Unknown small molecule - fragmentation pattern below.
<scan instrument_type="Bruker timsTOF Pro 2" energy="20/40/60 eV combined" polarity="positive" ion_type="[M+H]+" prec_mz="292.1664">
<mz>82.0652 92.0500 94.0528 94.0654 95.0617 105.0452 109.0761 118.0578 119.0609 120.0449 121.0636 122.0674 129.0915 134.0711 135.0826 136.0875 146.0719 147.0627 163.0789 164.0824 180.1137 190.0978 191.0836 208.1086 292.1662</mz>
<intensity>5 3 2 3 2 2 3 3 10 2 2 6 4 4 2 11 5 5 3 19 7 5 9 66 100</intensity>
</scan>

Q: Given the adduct [M+H]+, what is the neutral mass? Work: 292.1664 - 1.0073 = 291.1591 Da.
15 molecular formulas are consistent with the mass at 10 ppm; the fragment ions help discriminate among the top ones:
C13H26NO4P -2.8 ppm, 74%
C15H21N3O3 +2.9 ppm, 93%
C9H22N7O2P +6.4 ppm, 72%
With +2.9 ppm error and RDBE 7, C15H21N3O3 fits the fragments better than the alternatives.
Top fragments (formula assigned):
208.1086 C10H14N3O2+, loss of C5H8O
180.1137 C9H14N3O+, loss of C6H8O2
164.0824 C8H10N3O+, loss of C7H12O2
136.0875 C7H10N3+, loss of C8H12O3
119.0609 C7H7N2+, loss of C8H15NO3
Best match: C(=O)(CC(C)C)Nc1cc(-c2ccoc2C)nn1CCO [C15H21N3O3]
